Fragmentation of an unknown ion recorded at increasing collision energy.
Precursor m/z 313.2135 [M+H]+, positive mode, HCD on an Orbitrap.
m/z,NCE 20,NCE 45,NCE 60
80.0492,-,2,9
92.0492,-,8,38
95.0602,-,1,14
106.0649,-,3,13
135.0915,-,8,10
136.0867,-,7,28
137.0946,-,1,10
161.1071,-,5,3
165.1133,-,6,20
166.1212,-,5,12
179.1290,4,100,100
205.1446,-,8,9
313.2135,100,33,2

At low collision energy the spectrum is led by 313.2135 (C17H25N6+); at high energy, 179.1290 (C9H15N4+) takes over.
FRAGMENTS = 179.1290 C9H15N4+, 166.1212 C8H14N4+, 165.1133 C8H13N4+, 137.0946 C7H11N3+, 136.0867 C7H10N3+, 135.0915 C8H11N2+, 106.0649 C7H8N+, 95.0602 C5H7N2+
FORMULA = C17H24N6
SMILES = C(c1ccncc1)N1CCN(c2cc(C)nc(N(C)C)n2)CC1
